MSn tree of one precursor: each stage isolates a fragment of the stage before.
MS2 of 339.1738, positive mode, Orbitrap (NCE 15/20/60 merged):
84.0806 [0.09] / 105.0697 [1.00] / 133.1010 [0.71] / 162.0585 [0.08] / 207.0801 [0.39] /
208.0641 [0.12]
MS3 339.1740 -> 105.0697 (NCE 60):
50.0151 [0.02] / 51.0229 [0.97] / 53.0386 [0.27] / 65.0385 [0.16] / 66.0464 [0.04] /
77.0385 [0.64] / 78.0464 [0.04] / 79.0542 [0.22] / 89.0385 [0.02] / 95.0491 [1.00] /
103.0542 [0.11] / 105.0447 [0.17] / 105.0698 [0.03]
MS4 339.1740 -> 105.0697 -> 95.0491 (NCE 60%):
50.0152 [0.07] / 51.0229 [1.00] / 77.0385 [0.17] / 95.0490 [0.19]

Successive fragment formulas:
C17H27N2O3S+ -(C9H18N2O3S)-> C8H9+
{"adduct": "[M+H]+", "formula": "C17H26N2O3S", "smiles": "CCC(NC(=O)C1CCCN(S(C)(=O)=O)C1)c1ccc(C)cc1"}
